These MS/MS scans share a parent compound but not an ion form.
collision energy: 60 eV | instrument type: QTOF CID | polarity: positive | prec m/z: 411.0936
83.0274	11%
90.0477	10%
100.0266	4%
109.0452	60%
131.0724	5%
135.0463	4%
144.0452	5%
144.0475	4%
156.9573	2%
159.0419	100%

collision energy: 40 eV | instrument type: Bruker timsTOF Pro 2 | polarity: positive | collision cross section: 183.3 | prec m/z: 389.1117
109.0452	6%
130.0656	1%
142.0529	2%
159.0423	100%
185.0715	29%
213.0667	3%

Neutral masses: 388.1044 from 411.0936 as [M+Na]+; 388.1044 from 389.1117 as [M+H]+.
{"formula": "C20H15F3N2O3", "fragments": "from the [M+H]+ precursor, 159.0423 C8H6F3+, 109.0452 C7H6F+", "smiles": "Cc1cc(=O)c(C(=O)OCc2ccccc2C(F)(F)F)nn1-c1ccccc1", "name": "[2-(trifluoromethyl)phenyl]methyl 6-methyl-4-oxo-1-phenyl-1,4-dihydropyridazine-3-carboxylate"}
